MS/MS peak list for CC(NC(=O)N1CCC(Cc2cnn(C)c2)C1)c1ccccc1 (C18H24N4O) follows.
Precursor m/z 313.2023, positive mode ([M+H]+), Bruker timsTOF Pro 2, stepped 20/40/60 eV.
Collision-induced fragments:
77.0393:0.055
79.0550:0.051
95.0612:0.220
103.0549:0.048
105.0704:0.355
108.0814:0.024
121.0772:0.024
147.0921:0.020
149.1078:0.119
166.1345:0.059
192.1138:1.000
209.1402:0.276
Collision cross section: 169.7
